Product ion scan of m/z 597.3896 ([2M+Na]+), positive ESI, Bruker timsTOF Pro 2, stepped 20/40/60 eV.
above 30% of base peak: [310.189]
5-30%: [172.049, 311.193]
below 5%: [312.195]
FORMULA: C17H25N3O
GROUPS: amide
NAME: 2-(6-methylpyridazine-3-carbonyl)-1-(propan-2-yl)-2-azaspiro[3.5]nonane
SMILES: Cc1ccc(C(=O)N2CC3(CCCCC3)C2C(C)C)nn1
